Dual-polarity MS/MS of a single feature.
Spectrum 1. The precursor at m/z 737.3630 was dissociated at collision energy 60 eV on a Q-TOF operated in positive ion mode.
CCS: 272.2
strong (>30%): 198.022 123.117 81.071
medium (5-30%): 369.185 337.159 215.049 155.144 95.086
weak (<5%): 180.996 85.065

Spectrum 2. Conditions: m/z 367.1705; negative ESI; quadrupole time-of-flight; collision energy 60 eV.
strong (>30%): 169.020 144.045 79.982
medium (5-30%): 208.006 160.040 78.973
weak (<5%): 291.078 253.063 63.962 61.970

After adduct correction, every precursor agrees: 368.1779 from 737.3630 as [2M+H]+; 368.1778 from 367.1705 as [M-H]-.
State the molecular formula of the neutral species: C18H28N2O4S. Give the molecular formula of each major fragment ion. from the [M-H]- precursor, 208.006 C9H6NO3S-, 169.020 C7H7NO2S-, 144.045 C9H6NO-, 79.982 H2NO2S-, 78.973 HNO2S-. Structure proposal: CCC1(CC)C(NC(=O)c2cc(C)ccc2S(N)(=O)=O)C(C)C1OC.
